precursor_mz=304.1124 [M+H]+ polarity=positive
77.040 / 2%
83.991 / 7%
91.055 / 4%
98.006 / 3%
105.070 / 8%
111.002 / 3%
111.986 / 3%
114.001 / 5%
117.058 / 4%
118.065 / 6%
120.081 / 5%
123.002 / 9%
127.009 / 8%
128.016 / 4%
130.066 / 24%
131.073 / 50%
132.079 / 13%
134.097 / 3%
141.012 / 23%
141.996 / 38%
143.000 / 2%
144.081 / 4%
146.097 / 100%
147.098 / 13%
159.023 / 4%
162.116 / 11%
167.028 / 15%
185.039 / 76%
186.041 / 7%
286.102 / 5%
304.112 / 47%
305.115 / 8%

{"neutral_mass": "303.1041", "formula": "C15H17N3O2S", "fragments": "146.097 C10H12N+; 141.996 C5H4NO2S+; 131.073 C9H9N+", "groups": "amide; alcohol; aniline nitrogen; benzene ring; thiazole", "smiles": "CN1CCN(C(=O)c2csc(CO)n2)Cc2ccccc21", "instrument": "Bruker timsTOF Pro 2", "collision_energy": "20/40/60 eV combined", "ccs": "164.9"}
